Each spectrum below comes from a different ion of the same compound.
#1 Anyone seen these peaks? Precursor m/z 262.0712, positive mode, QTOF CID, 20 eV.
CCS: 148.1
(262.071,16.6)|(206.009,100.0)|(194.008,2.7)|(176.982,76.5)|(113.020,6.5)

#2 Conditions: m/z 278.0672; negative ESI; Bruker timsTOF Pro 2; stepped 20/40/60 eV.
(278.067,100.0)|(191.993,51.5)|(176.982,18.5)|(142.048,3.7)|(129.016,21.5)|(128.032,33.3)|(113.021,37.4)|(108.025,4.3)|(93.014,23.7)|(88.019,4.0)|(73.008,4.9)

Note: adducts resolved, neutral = 279.0745 from 262.0712 as [M+H-H2O]+; 279.0745 from 278.0672 as [M-H]-.
FORMULA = C11H15F2NO3S
FRAGMENTS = from the [M+H-H2O]+ precursor, 206.009 C7H6F2NO2S+; 176.982 C6H3F2O2S+; 113.020 C6H3F2+
SMILES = CCCC(O)CNS(=O)(=O)c1cc(F)cc(F)c1
